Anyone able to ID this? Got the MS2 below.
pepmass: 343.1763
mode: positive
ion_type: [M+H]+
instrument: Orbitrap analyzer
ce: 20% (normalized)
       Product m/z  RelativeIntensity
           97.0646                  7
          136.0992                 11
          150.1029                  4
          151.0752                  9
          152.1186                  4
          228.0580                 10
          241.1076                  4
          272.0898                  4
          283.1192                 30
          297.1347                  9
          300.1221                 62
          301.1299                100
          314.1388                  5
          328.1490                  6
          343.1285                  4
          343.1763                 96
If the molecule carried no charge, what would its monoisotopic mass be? 342.1692. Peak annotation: 301.1299 C15H17N4O3+; 300.1221 C15H16N4O3+; 283.1192 C15H15N4O2+. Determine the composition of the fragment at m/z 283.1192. C15H15N4O2+. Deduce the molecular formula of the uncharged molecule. C18H22N4O3. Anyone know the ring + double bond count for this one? 10. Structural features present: ester, amide, methoxy, aniline nitrogen, benzene ring. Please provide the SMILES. CCN(c1ccc(NC(=O)c2cnc(C(=O)OC)cn2)cc1)C(C)C.
